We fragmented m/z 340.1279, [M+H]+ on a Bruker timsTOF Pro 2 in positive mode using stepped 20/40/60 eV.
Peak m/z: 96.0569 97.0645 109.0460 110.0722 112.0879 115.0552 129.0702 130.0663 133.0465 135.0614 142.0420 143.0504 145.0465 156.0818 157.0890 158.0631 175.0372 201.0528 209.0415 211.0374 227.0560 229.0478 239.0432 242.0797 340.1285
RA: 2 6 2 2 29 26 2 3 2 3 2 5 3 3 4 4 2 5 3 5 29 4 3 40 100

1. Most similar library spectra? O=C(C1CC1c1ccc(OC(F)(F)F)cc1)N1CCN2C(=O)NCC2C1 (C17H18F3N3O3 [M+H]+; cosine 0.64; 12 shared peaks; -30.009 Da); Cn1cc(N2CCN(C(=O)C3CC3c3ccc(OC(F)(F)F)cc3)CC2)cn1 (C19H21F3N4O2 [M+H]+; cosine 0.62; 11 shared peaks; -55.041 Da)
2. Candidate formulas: C16H16F3N3O2 (+3.4 ppm), C15H27Cl2NOS (+4.7 ppm), C11H17ClF3N7 (+5.9 ppm); 62 CHNOPSFCl formulas within 10 ppm
3. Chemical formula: C16H16F3N3O2
4. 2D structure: c1cc(N(C)C(=O)C2CC2c2ccc(OC(F)(F)F)cc2)n(C)n1
5. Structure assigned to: N-methyl-N-(1-methyl-1H-pyrazol-5-yl)-2-[4-(trifluoromethoxy)phenyl]cyclopropane-1-carboxamide
